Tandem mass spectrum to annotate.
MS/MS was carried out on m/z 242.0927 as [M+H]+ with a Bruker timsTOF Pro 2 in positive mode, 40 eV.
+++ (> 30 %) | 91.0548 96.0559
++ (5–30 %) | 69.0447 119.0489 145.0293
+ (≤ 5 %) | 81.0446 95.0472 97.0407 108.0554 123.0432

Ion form [M+H]+; neutral M computed as 242.0927 - 1.0073 = 241.0854.
Elemental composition C13H11N3O2 (+1.2 ppm, RDBE 10), picked from 13 formulas within 10 ppm.
Here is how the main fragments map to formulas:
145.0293 C9H5O2+, loss of C4H7N3
119.0489 C8H7O+, loss of C5H5N3O
96.0559 C4H6N3+, loss of C9H6O2
95.0472 C6H7O+, loss of C7H5N3O
91.0548 C7H7+, loss of C6H5N3O2; benzyl/tropylium
Fragment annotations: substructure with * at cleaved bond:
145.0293 *C(=O)C1COc2ccccc21
119.0489 *C1COc2ccccc21
96.0559 *Nc1cnccn1
95.0472 *Oc1ccccc1*
The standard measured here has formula C13H11N3O2 and structure O=C(Nc1cnccn1)C1COc2ccccc21.
